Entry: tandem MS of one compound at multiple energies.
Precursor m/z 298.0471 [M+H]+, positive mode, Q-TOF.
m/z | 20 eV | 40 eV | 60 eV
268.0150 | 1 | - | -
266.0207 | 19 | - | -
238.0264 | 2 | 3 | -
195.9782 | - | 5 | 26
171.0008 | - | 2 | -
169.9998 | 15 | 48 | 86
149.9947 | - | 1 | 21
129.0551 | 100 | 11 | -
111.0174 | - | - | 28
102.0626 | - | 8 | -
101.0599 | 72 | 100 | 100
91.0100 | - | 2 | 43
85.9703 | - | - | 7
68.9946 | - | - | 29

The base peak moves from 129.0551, C6H9O3+, at the lowest energy to 101.0599, C5H9O2+, at the highest.
Formula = C9H10F3N3O3S
Smiles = COC(=O)CCCC(=O)Nc1nnc(C(F)(F)F)s1
Name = methyl 4-{[5-(trifluoromethyl)-1,3,4-thiadiazol-2-yl]carbamoyl}butanoate
